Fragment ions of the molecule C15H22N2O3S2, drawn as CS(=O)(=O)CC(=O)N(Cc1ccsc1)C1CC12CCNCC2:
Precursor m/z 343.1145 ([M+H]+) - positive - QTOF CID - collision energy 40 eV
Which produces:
S (30-100%): 97.011
M (5-30%): 110.097 108.081
W (0-5%): 343.115 109.088 99.007
CCS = 174.5
